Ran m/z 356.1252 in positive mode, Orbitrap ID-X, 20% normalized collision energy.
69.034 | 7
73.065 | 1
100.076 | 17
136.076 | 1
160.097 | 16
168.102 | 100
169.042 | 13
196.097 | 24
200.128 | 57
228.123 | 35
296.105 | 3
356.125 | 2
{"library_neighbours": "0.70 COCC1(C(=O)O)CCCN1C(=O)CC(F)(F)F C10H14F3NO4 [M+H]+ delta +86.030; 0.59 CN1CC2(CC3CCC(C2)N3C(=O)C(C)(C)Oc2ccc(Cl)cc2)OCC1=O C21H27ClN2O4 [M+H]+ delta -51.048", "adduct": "[M+H]+", "formula": "C17H22ClNO5", "fragments": "228.123 C11H18NO4+, 200.128 C10H18NO3+, 168.102 C9H14NO2+", "groups": "ester, amide, methoxy, benzene ring, pyrrolidine, aryl chloride", "smiles": "COC(=O)C1CC(OC)CN1C(=O)C(C)(C)Oc1ccc(Cl)cc1", "name": "methyl 1-(2-(4-chlorophenoxy)-2-methylpropanoyl)-4-methoxypyrrolidine-2-carboxylate"}
